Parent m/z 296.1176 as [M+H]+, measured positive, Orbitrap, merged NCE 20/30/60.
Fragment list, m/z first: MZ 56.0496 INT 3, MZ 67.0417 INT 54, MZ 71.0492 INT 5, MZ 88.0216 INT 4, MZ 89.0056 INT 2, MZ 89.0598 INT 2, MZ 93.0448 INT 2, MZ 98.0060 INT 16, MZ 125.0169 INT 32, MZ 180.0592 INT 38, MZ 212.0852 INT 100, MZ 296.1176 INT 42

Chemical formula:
C12H17N5O2S
Molecular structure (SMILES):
CCc1nsc(N2CC(OC)CC2c2nnc(C)o2)n1
